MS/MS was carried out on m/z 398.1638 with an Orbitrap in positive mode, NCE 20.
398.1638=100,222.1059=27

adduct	[M+H]+
formula	C20H23N5O2S
fragments	222.1059 C11H16N3S+
rdbe	12
smiles	COc1ccc2c(=O)n(CC3CCN(c4nnc(C5CC5)s4)CC3)cnc2c1
